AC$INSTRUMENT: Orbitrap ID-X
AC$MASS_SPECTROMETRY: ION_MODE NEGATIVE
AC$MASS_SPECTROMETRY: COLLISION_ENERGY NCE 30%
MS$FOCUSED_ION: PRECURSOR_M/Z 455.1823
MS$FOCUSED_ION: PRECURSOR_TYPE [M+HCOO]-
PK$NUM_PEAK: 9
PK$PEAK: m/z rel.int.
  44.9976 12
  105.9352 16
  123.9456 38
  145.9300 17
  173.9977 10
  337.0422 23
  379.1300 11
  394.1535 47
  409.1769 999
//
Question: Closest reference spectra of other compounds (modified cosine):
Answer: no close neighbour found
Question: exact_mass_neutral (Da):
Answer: 410.1842
Question: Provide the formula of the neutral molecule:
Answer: C23H26N2O5
Question: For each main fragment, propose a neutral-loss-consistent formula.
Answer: 409.1769 C23H25N2O5-, 394.1535 C22H22N2O5-
